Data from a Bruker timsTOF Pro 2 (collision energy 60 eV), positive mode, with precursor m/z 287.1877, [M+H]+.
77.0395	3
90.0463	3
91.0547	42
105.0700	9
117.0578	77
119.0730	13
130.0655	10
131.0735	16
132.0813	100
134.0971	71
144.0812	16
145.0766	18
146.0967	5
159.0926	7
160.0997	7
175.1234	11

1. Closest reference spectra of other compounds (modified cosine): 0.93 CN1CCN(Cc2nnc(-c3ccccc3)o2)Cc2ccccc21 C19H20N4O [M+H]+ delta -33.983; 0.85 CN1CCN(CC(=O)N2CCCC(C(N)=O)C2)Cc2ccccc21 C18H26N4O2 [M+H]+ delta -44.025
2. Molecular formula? C16H22N4O
3. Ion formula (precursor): C16H23N4O+
4. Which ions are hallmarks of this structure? 91.0547 = benzyl/tropylium
5. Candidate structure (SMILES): CC(C)c1nnc(CN2CCN(C)c3ccccc3C2)o1
6. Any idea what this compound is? 1-methyl-4-{[5-(propan-2-yl)-1,3,4-oxadiazol-2-yl]methyl}-2,3,4,5-tetrahydro-1H-1,4-benzodiazepine
